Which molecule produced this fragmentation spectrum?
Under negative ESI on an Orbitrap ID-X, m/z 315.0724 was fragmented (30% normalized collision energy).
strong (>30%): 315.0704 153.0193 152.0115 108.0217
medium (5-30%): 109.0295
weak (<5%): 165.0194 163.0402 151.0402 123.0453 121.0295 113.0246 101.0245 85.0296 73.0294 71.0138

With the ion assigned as [M-H]-, the free molecule has mass 315.0724 + 1.0073 = 316.0797.
5 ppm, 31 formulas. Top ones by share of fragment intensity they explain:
C13H16O9 +0.8 ppm, 100%
C14H20O4S2 -2.0 ppm, 100%
C12H14F2N4O2S -2.8 ppm, 100%
C14H12N4O5 -3.5 ppm, 100%
Parsimony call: C13H16O9 (+0.8 ppm, RDBE 6) beats C14H20O4S2, which covers the fragments equally but needs more heteroatom kinds.
Here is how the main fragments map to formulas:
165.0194 C8H5O4-, loss of C5H10O5
163.0402 C9H7O3-, loss of C4H8O6
153.0193 C7H5O4-, loss of an anhydrohexose (C6H10O5)
152.0115 C7H4O4-, loss of C6H11O5
151.0402 C8H7O3-, loss of C5H8O6
109.0295 C6H5O2-, loss of C7H10O7
108.0217 C6H4O2-, loss of C7H11O7
Substructure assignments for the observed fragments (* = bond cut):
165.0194 *C(*)Oc1ccc(O)c(C(=O)O)c1
153.0193 *Oc1ccc(O)c(C(=O)O)c1
152.0115 *Oc1ccc(O)c(C(=O)O)c1
109.0295 *Oc1ccc(O)c(*)c1
Hit: 5-(beta-D-glucopyranosyloxy)-2-hydroxybenzoic acid, C13H16O9, OC(=O)c1cc(OC2OC(CO)C(O)C(O)C2O)ccc1O
Class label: Organic oxygen compounds > Organooxygen compounds > Carbohydrates and carbohydrate conjugates
